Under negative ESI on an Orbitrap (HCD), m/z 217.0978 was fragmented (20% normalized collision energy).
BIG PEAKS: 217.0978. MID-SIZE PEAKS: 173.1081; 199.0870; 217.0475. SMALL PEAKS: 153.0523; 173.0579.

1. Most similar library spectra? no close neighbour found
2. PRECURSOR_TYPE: [M-H]-
3. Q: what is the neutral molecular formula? C12H14N2O2
4. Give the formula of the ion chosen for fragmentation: C12H13N2O2-
5. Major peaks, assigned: 199.0870 C12H11N2O-; 173.1081 C11H13N2-
6. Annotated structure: CC(C)(Cc1nc2ccccc2[nH]1)C(=O)O
